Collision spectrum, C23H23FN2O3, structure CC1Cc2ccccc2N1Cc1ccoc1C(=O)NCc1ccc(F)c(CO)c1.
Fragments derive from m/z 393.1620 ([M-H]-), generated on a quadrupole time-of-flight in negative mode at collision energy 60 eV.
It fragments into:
90.0340,4 95.0306,8 102.0341,2 116.0506,100 120.0249,9 122.0414,26 130.0666,48 132.0818,30 142.0647,4 142.0671,10
143.0704,10 144.0814,58 150.0348,23 150.0443,7 166.0672,4
